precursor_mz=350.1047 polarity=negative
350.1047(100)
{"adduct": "[M+Cl]-", "formula": "C12H21N5O3S", "precursor_ion": "C12H21ClN5O3S-", "instrument": "Orbitrap ID-X", "collision_energy": "20% (normalized)"}
